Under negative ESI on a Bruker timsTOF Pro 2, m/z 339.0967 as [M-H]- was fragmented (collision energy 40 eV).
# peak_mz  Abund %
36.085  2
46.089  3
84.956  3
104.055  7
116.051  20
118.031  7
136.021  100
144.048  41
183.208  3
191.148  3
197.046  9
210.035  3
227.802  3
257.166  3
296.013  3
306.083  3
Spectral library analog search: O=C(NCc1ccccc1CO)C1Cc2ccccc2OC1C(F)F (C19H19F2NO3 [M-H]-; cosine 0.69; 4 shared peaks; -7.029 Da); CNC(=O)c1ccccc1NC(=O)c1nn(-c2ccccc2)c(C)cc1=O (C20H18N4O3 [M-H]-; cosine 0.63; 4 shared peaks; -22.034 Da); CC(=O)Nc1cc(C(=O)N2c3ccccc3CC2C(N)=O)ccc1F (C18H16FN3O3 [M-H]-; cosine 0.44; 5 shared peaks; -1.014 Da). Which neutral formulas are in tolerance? C16H15F3N2O3 (+1.5 ppm), C14H26ClO3PS (+3.2 ppm), C8H19F3N4O5S (+3.4 ppm); 88 CHNOPSFCl formulas within 10 ppm. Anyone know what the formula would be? C16H15F3N2O3. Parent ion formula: C16H14F3N2O3-. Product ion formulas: 136.021 C7H3FNO-; 116.051 C8H6N-. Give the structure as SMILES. O=C(NCc1ccccc1CO)c1cccc(OCC(F)(F)F)n1.
